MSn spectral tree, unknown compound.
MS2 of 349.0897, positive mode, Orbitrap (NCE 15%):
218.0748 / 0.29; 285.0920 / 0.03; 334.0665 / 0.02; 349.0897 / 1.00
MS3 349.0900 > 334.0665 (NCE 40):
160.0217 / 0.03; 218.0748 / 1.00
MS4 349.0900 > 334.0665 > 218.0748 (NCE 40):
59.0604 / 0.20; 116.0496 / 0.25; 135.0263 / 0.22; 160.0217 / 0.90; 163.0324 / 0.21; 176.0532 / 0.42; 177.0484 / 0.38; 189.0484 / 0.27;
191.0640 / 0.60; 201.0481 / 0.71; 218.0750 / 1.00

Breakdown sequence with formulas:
C14H17N6OS2+ -(CH3)-> C13H14N6OS2+ -(C2H2N3OS)-> C11H12N3S+
Question: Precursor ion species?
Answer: [M+H]+
Question: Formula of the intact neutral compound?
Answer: C14H16N6OS2
Question: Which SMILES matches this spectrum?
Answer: C[S+]([O-])c1nncn1Cc1nc(N)c2c3c(sc2n1)CCCC3
